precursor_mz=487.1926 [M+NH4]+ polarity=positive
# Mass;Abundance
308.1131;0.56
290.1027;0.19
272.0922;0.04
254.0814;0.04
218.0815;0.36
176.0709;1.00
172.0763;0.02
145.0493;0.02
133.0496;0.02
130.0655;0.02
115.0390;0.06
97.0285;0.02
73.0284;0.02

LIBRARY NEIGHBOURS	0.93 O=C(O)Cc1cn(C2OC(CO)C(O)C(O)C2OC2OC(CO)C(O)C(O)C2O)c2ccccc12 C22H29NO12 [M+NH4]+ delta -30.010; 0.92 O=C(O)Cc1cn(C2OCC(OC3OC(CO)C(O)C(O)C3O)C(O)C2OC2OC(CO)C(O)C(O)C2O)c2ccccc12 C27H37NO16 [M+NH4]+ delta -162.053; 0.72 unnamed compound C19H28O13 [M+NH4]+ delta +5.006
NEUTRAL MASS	469.1584
CANDIDATE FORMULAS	C21H27NO11 (+0.8 ppm), C20H31ClF3N3S2 (-2.6 ppm), C22H28FNO7S (+3.7 ppm), C15H20F5N9O3 (-4.6 ppm); 140 CHNOPSFCl formulas within 5 ppm
FORMULA	C21H27NO11
FRAGMENTS	308.1131 C15H18NO6+, 290.1027 C15H16NO5+, 272.0922 C15H14NO4+, 254.0814 C15H12NO3+, 218.0815 C12H12NO3+, 176.0709 C10H10NO2+, 115.0390 C5H7O3+
DIAGNOSTIC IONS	130.0655 = indolylmethyl (quinolinium)
SMILES	O=C(O)Cc1cn(C2OCC(O)C(O)C2OC2OC(CO)C(O)C(O)C2O)c2ccccc12
INSTRUMENT	Orbitrap ID-X
COLLISION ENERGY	NCE 20%
